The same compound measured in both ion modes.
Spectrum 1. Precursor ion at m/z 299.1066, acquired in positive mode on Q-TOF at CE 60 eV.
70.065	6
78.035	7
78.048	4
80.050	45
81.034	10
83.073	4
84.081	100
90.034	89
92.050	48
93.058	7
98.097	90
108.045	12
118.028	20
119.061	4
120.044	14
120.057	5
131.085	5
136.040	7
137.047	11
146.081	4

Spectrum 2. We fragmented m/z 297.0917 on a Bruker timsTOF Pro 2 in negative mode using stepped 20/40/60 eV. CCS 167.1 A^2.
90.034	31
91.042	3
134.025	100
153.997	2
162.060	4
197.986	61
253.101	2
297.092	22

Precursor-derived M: 298.0993 from 299.1066 as [M+H]+, 298.0990 from 297.0917 as [M-H]-.
formula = C13H18N2O4S
fragments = from the [M-H]- precursor, 197.986 C7H4NO4S-; 162.060 C6H12NO2S-; 134.025 C7H4NO2-; 90.034 C6H4N-
smiles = C(=O)(O)c1cccc(NS(=O)(=O)N2CCCC(C)C2)c1
